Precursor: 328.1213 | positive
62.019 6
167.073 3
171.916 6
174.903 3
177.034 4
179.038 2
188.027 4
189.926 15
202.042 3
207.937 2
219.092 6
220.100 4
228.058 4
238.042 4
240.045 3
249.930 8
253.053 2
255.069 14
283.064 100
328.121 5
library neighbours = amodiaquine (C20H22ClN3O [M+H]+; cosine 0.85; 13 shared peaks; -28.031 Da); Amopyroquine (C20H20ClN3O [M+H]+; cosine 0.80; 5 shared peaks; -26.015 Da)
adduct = [M+H]+
neutral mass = 327.1138
formula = C18H18ClN3O
fragments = 283.064 C16H12ClN2O+; 255.069 C15H12ClN2+; 238.042 C15H9ClN+; 220.100 C15H12N2+; 219.092 C15H11N2+
neutral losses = C2H7N (dimethylamine or ethylamine) to 283.064
class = Organoheterocyclic compounds > Quinolines and derivatives > Aminoquinolines and derivatives
name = desethylamodiaquine
smiles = CCNCc1cc(Nc2ccnc3cc(Cl)ccc23)ccc1O
instrument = Orbitrap ID-X
collision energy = NCE 20/30/60 merged
